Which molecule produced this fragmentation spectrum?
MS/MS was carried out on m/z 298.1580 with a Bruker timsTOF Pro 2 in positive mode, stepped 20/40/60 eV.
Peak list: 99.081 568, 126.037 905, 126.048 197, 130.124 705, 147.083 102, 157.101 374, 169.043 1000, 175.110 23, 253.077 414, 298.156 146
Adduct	[M+H]+
Formula	C14H23N3O2S
Smiles	Cc1cnc(C(C)NC(=O)N(C)CC2CCOCC2)s1
